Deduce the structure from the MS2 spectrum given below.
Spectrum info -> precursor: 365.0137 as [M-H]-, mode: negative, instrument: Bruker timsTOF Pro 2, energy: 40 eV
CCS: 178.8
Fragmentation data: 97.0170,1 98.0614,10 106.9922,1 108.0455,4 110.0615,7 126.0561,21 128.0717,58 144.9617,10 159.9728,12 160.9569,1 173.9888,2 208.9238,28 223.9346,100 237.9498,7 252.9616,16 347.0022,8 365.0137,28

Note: [M-H]- assumed; M = 365.0137 + 1.0073 = 366.0210 Da.
Within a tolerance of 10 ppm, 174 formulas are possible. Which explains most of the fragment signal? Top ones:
C13H16Cl2N2O4S +0.5 ppm, 97%
C8H13ClF2N4O6S -0.7 ppm, 97%
C12H16ClN2O5PS +1.0 ppm, 99%
C10H18ClF2N2O2PS2 +1.6 ppm, 94%
C9H17ClFN2O6PS -2.1 ppm, 97%
Parsimony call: C13H16Cl2N2O4S (+0.5 ppm, RDBE 6) beats C12H16ClN2O5PS, which covers the fragments equally but needs more heteroatom kinds.
Top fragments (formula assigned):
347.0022 C13H13Cl2N2O3S-, loss of water (H2O)
223.9346 C6H4Cl2NO2S-, loss of C7H11NO2
208.9238 C6H3Cl2O2S-, loss of C7H12N2O2
144.9617 C6H3Cl2-, loss of C7H12N2O4S
128.0717 C6H10NO2-, loss of C7H5Cl2NO2S
126.0561 C6H8NO2-, loss of C7H7Cl2NO2S
98.0614 C5H8NO-, loss of C8H7Cl2NO3S
Substructure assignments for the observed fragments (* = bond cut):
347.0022 *CCC(CC*)(CNS(=O)(=O)c1ccc(Cl)c(Cl)c1)C(N)=O
223.9346 *NS(=O)(=O)c1ccc(Cl)c(Cl)c1
208.9238 *S(=O)(=O)c1ccc(Cl)c(Cl)c1
144.9617 *c1ccc(Cl)c(Cl)c1
Taken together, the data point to NC(=O)C1(CNS(=O)(=O)c2ccc(Cl)c(Cl)c2)CCOCC1 (C13H16Cl2N2O4S).
